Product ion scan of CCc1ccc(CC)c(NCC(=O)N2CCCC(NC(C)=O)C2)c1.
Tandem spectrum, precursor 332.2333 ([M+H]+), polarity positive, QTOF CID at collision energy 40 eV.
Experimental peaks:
{162.1282, 100} [C11H16N+]
{147.1047, 49} [C10H13N+]
{84.0810, 22} [C5H10N+]
{143.1181, 15} [C7H15N2O+]
{132.0812, 4} [C9H10N+]
{126.0916, 3} [C7H12NO+]
{134.0963, 3} [C9H12N+]
{133.0884, 2} [C9H11N+]
{146.0965, 2} [C10H12N+]
CCS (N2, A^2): 183.8
